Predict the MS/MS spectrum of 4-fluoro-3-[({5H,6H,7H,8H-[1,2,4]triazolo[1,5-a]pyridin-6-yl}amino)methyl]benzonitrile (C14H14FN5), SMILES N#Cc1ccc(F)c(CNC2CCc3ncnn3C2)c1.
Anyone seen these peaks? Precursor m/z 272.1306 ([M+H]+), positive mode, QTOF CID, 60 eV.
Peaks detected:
78.0339   3
83.0294   3
96.0557   12 (C4H6N3+)
107.0293   47 (C7H4F+)
108.0251   5
120.0556   2 (C6H6N3+)
122.0719   3 (C6H8N3+)
134.0403   100 (C8H5FN+)
